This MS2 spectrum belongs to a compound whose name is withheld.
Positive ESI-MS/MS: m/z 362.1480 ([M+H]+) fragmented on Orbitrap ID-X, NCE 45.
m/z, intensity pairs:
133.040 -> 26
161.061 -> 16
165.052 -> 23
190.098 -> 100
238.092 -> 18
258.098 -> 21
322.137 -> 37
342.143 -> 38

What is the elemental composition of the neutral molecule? C19H18F3N3O. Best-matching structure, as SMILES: O=C(NC1CC1)c1ccc(N2CCc3cccc(C(F)(F)F)c3C2)nc1.
